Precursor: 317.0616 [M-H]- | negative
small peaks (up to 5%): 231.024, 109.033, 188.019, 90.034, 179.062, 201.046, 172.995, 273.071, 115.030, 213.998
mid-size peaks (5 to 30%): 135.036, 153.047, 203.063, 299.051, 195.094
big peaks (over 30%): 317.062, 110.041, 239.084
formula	C12H15FN2O5S
groups	carboxylic acid; amide; aniline nitrogen; sulfonamide; benzene ring; aryl fluoride
smiles	CS(=O)(=O)Nc1ccc(F)cc1C(=O)NCCCC(=O)O
instrument	Bruker timsTOF Pro 2
collision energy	20/40/60 eV combined
ccs	163.1
